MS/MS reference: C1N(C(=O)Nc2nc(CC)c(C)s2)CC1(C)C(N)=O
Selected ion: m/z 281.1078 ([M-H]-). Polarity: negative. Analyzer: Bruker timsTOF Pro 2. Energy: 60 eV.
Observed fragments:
  84.0450(100)
  112.0086(5)
  113.0714(47)
Collision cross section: 182.6
